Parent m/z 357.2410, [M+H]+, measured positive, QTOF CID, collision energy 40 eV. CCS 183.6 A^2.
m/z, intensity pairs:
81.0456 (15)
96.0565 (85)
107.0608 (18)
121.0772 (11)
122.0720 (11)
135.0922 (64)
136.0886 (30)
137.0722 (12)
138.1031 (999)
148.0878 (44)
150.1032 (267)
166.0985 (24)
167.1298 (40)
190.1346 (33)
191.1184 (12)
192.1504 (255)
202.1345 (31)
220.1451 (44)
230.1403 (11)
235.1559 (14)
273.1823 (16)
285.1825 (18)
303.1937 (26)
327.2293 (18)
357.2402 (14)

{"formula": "C19H28N6O", "smiles": "C1(Cn2nccc2C2OCCC2NCc2nnc3n2CCCCC3)CC1"}
